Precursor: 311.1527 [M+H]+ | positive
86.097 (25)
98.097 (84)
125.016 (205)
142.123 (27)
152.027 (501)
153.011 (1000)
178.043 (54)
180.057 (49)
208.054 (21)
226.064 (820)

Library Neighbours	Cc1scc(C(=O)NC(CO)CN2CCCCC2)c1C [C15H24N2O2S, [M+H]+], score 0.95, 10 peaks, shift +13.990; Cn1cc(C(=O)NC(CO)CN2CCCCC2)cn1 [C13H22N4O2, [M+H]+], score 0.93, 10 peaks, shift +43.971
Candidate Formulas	C16H23ClN2O2 (+2.0 ppm), C11H24Cl2N6 (+4.8 ppm), C9H20ClFN8O (+7.0 ppm), C9H17F3N8O (-7.5 ppm), C9H22N6O4S (+10.0 ppm); 33 CHNOPSFCl formulas within 10 ppm
Formula	C16H23ClN2O2
Fragments	226.064 C11H13ClNO2+; 180.057 C10H11ClN+; 178.043 C10H9ClN+; 153.011 C8H6ClO+; 152.027 C8H7ClN+; 125.016 C7H6Cl+; 98.097 C6H12N+
Diagnostic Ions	125.016 = chlorobenzyl
Smiles	Cc1cc(Cl)ccc1C(=O)NC(CO)CN1CCCCC1
Instrument	Bruker timsTOF Pro 2
Collision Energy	40 eV
Ccs	175.9
